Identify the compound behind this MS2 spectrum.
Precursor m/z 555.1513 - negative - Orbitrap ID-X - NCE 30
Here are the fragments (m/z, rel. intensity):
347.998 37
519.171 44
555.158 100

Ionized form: [M+Cl]-. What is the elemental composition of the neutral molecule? C26H27F3N2O6. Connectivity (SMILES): CC(C)(CO)c1cc2cc(NC(=O)C3(c4ccc5c(c4)OC(F)(F)O5)CC3)c(F)cc2n1CC(O)CO. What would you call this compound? Tezacaftor.
